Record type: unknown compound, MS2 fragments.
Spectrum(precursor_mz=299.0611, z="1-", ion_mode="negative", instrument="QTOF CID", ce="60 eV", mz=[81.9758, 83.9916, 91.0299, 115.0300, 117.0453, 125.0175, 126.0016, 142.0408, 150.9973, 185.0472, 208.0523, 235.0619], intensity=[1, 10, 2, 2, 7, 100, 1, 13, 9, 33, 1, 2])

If [M-H]- is correct, the neutral compound is 299.0611 + 1.0073 = 300.0684 Da.
Of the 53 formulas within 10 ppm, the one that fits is C14H12N4O2S (+0.9 ppm, RDBE 11).
Key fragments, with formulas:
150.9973 C6H3N2OS-, loss of C8H8N2O
142.0408 C8H4N3-, loss of C6H7NO2S
125.0175 C5H5N2S-, loss of C9H6N2O2
117.0453 C7H5N2-, loss of C7H6N2O2S
83.9916 C3H2NS-, loss of C11H9N3O2
Matched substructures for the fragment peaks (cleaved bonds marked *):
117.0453 *c1cccc2cn[nH]c12
Everything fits O=C(Nc1nc2c(s1)COCC2)c1cccc2cn[nH]c12, a C14H12N4O2S molecule.
